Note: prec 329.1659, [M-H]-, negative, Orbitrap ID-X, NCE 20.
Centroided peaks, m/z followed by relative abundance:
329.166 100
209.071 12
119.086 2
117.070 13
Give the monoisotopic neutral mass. 330.1732
Which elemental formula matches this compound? C22H22N2O
Proposed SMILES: C(CC)(C(=O)Nc1ccc(Cc2ccncc2)cc1)c1ccccc1
Compound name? 2-phenyl-N-[4-(4-pyridinylmethyl)phenyl]butanamide
